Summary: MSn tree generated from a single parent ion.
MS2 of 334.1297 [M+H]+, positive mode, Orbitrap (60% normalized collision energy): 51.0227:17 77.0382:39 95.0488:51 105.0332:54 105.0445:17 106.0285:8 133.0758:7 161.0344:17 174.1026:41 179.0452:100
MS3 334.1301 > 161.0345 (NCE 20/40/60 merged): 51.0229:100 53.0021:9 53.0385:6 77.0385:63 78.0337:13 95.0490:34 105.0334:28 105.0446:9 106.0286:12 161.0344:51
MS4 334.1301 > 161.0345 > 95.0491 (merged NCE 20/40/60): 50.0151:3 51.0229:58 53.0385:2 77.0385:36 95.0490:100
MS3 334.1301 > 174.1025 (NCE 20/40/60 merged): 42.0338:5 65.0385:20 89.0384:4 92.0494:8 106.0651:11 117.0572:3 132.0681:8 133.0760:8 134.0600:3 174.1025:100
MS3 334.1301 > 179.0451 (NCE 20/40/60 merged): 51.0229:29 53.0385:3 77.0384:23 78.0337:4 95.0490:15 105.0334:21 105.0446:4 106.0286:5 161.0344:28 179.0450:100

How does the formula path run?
C18H16N5O2+ -(C10H11N3)-> C8H5N2O2+
C18H16N5O2+ -(C8H4N2O2)-> C10H12N3+
formula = C18H15N5O2
smiles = Cc1ccn(-c2cccc(NC(=O)c3cc(-c4ccoc4)n[nH]3)c2)n1
